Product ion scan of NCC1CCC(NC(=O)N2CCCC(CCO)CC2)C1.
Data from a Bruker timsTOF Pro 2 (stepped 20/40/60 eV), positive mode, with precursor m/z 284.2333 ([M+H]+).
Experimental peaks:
strong (>30%): 144.1388 284.2341
medium (5-30%): 79.0550 81.0706 141.1028 170.1183 187.1447 267.2072
